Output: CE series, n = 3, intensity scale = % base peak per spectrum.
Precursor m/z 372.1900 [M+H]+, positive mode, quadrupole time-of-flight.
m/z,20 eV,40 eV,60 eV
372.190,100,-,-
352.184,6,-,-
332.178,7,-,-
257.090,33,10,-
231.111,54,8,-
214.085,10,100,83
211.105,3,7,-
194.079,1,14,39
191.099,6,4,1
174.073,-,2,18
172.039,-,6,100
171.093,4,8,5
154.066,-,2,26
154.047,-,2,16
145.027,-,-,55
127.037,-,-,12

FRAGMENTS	257.090 C12H12F3N2O+, 231.111 C11H14F3N2+, 214.085 C11H11F3N+
FORMULA	C18H24F3N3O2
SMILES	O=C(NC1CCC(O)CC1)NC1CCN(c2ccccc2C(F)(F)F)C1
